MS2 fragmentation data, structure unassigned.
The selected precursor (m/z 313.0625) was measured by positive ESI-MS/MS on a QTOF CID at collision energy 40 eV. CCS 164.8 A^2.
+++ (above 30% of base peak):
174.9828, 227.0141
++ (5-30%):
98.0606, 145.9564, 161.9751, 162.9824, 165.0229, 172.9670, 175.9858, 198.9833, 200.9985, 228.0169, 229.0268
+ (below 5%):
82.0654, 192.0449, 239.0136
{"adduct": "[M+H]+", "neutral_mass": "312.0545", "precursor_ion": "C13H15Cl2N4O+", "formula": "C13H14Cl2N4O", "rdbe": "8", "smiles": "C1CC(c2nc(C)no2)CCN1c1ncc(Cl)cc1Cl"}
